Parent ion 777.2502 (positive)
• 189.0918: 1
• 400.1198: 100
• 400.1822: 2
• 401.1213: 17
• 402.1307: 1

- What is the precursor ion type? [2M+Na]+
- Assigned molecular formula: C19H23NO5S
- Top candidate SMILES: CC(C)Oc1ccc(C(=O)N(Cc2ccco2)C2CCS(=O)(=O)C2)cc1
- Chemical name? N-(1,1-dioxo-1lambda6-thiolan-3-yl)-N-[(furan-2-yl)methyl]-4-(propan-2-yloxy)benzamide
- Instrument: Bruker timsTOF Pro 2
- Energy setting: 40 eV
- CCS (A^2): 280.8
